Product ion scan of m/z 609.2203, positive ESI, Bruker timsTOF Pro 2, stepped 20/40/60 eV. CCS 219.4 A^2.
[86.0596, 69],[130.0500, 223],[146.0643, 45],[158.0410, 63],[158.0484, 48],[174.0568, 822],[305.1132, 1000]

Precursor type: [2M+H]+
Monoisotopic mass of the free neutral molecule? 304.1059
Formula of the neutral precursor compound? C15H16N2O5
Library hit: 4-(5-methoxy-1H-indole-2-carbonyl)morpholine-2-carboxylic acid
Any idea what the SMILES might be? COc1ccc2[nH]c(C(=O)N3CCOC(C(=O)O)C3)cc2c1
